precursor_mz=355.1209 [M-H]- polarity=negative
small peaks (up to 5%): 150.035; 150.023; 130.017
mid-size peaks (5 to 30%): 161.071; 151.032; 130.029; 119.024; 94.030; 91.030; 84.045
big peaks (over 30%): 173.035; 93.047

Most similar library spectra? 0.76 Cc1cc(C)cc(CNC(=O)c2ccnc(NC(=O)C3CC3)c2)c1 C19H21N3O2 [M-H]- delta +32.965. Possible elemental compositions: C10H18F6N4O3 (-0.4 ppm), C18H17FN4O3 (-0.8 ppm), C18H26ClO3P (-7.4 ppm), C18H17F5N2 (-8.5 ppm); 84 CHNOPSFCl formulas within 10 ppm. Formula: C18H17FN4O3. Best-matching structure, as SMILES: CC(=O)Nc1cc(NC(=O)c2ccnc(NC(=O)C3CC3)c2)ccc1F. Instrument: Bruker timsTOF Pro 2. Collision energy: 60 eV. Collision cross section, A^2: 190.1.
